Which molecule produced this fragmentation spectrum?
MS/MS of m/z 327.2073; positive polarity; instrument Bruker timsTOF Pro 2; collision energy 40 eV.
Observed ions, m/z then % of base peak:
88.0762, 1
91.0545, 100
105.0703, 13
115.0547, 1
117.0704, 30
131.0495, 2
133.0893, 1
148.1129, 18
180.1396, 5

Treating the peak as [M+H]+ leaves a neutral of 327.2073 - 1.0073 = 326.2000 Da.
The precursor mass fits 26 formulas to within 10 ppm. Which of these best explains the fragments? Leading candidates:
C17H27FN2O3 -1.7 ppm, 98%
C20H26N2O2 +1.8 ppm, 100%
C13H23FN8O +6.6 ppm, 100%
Fragment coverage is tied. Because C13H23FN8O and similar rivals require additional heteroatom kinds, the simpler C20H26N2O2 is chosen (+1.8 ppm; RDBE 9).
Product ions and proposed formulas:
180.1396 C11H18NO+, loss of C9H9NO
148.1129 C10H14N+, loss of C10H13NO2
117.0704 C9H9+, loss of C11H18N2O2
105.0703 C8H9+, loss of C12H18N2O2
91.0545 C7H7+, loss of C13H20N2O2; benzyl/tropylium
Substructure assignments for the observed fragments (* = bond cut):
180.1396 *N(C)C(COC)Cc1ccccc1
148.1129 *CC(Cc1ccccc1)N(*)C
117.0704 *CC(*)Cc1ccccc1
105.0703 *Cc1cccc(C)c1
Assigned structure COCC(Cc1ccccc1)N(C)C(=O)NCc1cccc(C)c1; molecular formula C20H26N2O2.
